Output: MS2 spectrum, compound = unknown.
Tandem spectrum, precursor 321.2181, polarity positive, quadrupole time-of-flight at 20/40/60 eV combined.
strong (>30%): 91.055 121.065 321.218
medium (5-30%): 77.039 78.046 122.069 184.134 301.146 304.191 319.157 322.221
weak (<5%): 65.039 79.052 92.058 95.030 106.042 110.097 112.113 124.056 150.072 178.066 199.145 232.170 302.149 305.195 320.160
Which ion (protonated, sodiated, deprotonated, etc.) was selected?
[M+H]+
So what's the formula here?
C18H28N2O3
Predicted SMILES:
COc1cccc(COC(C)C(=O)N2CCCC(C)C2CN)c1
